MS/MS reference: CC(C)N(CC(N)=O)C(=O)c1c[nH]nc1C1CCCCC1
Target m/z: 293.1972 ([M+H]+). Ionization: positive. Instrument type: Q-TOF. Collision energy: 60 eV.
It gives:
- > 30 %: 80.050 [C5H6N+],81.045 [C4H5N2+],109.040 [C5H5N2O+],115.054,117.058 [C8H7N+],118.059,131.061 [C8H7N2+],159.092 [C10H11N2+]
Collision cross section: 173.4
